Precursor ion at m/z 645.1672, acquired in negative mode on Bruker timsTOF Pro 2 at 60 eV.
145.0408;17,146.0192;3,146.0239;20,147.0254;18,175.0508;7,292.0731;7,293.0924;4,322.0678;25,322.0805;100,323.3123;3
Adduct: [2M-H]-
Formula: C15H12F3N3O2
Groups: amide, pyridine, trifluoromethyl
Smiles: c12ncc(NC(=O)c3ccc(C(F)(F)F)nc3)cc1COCC2
